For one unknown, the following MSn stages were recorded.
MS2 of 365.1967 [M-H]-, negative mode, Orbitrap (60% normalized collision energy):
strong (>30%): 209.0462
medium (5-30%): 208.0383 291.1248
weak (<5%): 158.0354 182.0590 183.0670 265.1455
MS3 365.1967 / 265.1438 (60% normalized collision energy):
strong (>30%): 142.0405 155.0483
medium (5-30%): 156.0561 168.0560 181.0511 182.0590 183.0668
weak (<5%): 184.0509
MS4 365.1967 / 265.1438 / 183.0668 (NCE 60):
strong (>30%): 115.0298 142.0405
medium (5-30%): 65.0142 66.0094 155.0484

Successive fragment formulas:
C21H25N4O2-, minus C5H8O2 gives C16H17N4-, minus C6H10 gives C10H7N4-
1. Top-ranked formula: C21H26N4O2
2. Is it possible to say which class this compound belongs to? Organoheterocyclic compounds > Diazanaphthalenes > Benzodiazines
3. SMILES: CCC(C)OC(=O)c1c(N)n(C2CCCCC2)c2nc3ccccc3nc12
4. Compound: butan-2-yl 2-amino-1-cyclohexylpyrrolo[3,2-b]quinoxaline-3-carboxylate
